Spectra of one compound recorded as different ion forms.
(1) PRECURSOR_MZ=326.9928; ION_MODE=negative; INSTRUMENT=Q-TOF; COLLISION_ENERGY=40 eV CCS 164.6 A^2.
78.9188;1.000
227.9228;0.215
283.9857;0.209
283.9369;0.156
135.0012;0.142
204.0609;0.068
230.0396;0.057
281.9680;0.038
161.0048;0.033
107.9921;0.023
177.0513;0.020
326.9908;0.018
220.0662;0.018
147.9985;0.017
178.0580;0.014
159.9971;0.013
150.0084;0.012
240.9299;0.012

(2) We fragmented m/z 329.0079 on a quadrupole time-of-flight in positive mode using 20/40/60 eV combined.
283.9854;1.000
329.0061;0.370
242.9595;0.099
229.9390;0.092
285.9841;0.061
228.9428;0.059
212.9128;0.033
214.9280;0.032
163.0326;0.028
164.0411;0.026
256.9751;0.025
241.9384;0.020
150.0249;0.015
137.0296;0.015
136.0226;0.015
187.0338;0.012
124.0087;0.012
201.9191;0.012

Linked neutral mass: 328.0001 from 326.9928 as [M-H]-; 328.0006 from 329.0079 as [M+H]+
{"formula": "C11H13BrN4OS", "fragments": "from the [M-H]- precursor, 283.9857 C10H11BrN3S-; 283.9369 C8H5BrN4OS-; 227.9228 C6H3BrN3S-; 135.0012 C6H3N2S-; 78.9188 Br-", "smiles": "n1cnc2cc(Br)sc2c1NC(C(N)=O)C(C)C"}
